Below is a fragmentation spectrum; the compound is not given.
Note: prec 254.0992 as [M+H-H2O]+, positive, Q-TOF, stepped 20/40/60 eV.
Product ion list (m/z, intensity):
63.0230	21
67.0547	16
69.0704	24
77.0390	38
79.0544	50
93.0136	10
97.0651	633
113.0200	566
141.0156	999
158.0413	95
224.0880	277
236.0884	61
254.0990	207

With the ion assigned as [M+H-H2O]+, the free molecule has mass 254.0992 + 17.0033 = 271.1025.
22 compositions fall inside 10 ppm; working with C13H15F2NO3 (+1.8 ppm; RDBE 6).
Peak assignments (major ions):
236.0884 C13H12F2NO+, loss of water (H2O)
224.0880 C12H12F2NO+, loss of formaldehyde (CH2O)
158.0413 C7H6F2NO+, loss of C6H8O
141.0156 C7H3F2O+, loss of C6H11NO
113.0200 C6H3F2+, loss of C7H11NO2
97.0651 C6H9O+, loss of C7H5F2NO
79.0544 C6H7+, loss of C7H7F2NO2
Portions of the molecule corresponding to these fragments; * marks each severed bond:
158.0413 *NC(=O)c1cc(F)ccc1F
141.0156 *C(=O)c1cc(F)ccc1F
113.0200 *c1cc(F)ccc1F
97.0651 *CC1(*)CCOCC1
Compound: O=C(NCC1(O)CCOCC1)c1cc(F)ccc1F; Formula: C13H15F2NO3
